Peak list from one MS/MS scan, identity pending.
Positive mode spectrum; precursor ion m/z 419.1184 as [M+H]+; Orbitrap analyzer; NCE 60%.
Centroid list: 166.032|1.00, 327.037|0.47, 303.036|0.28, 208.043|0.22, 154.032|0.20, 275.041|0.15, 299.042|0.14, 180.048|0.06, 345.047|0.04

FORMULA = C21H23ClN2O3S
SMILES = Cc1sc2c(c1C)C(c1ccc(Cl)cc1)=NC(CC(=O)OC(C)(C)C)C(=O)N2
